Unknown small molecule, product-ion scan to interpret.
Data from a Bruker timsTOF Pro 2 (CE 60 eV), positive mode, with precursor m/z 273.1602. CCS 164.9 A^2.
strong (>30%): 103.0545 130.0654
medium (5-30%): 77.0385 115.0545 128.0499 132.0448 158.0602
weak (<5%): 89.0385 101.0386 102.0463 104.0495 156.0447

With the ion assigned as [M+H]+, the free molecule has mass 273.1602 - 1.0073 = 272.1529.
Against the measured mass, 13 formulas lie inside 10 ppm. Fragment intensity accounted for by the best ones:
C9H20N8S -0.9 ppm, 30%
C7H22FN6O2P +1.2 ppm, 87%
C16H20N2O2 +1.6 ppm, 100%
C9H17FN8O +7.3 ppm, 37%
Assigned: C16H20N2O2; ppm error +1.6; rings + double bonds 8.
MS2 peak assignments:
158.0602 C10H8NO+, loss of C6H13NO
156.0447 C10H6NO+, loss of C6H15NO
130.0654 C9H8N+, loss of C7H13NO2
128.0499 C9H6N+, loss of C7H15NO2
77.0385 C6H5+, loss of C10H16N2O2; phenyl
These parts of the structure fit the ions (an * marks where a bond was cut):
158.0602 *Cc1cc2ccccc2nc1O
156.0447 *Cc1cc2ccccc2nc1O
130.0654 *c1cc2ccccc2nc1*
128.0499 *c1cc2ccccc2nc1*
ID: CC(NCc1cc2ccccc2nc1O)C1CCCO1  FORMULA: C16H20N2O2
